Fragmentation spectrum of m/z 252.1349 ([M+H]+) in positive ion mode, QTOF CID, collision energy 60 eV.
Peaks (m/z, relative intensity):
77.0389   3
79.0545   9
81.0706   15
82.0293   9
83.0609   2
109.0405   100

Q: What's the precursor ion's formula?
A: C12H18N3O3+
Q: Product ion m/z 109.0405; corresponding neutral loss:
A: C7H13NO2
Q: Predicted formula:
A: C12H17N3O3
Q: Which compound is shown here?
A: 4-(5-methyl-1H-pyrazole-4-amido)cyclohexane-1-carboxylic acid
Q: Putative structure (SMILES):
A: Cc1[nH]ncc1C(=O)NC1CCC(C(=O)O)CC1
